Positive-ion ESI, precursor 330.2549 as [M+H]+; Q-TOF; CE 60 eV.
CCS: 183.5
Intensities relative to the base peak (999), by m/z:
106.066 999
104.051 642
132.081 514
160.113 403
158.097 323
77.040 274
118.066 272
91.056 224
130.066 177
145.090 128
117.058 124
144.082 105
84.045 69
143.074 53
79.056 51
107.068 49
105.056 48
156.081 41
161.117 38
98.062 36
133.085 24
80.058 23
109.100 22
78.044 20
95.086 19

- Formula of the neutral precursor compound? C20H31N3O
- Proposed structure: CC(C)(C)C1NC(=O)CCC1NC1CCN(c2ccccc2)CC1
- Which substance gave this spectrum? (5R,6S)-6-tert-butyl-5-[(1-phenylpiperidin-4-yl)amino]piperidin-2-one
